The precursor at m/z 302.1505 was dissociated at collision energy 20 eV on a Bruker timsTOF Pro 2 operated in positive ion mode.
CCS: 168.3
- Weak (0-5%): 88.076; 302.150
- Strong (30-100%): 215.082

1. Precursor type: [M+H]+
2. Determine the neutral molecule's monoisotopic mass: 301.1426
3. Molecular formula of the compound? C16H19N3O3
4. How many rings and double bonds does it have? 9
5. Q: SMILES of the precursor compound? OC1CCN(Cc2c[nH]nc2-c2ccc3c(c2)OCCO3)C1
6. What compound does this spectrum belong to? (3S)-1-{[3-(2,3-dihydro-1,4-benzodioxin-6-yl)-1H-pyrazol-4-yl]methyl}pyrrolidin-3-ol
